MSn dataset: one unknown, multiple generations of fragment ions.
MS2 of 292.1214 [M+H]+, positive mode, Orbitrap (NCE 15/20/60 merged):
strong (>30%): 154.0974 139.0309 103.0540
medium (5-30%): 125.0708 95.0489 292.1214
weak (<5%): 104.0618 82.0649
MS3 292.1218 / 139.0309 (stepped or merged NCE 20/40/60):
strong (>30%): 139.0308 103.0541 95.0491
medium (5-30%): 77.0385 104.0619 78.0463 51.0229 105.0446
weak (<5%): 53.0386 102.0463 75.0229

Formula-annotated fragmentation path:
C15H19ClN3O+, minus C7H11N3O gives C8H8Cl+
formula	C15H18ClN3O
smiles	CC(c1ccc(Cl)cc1)N1CCc2c(n(C)[nH]c2=O)C1
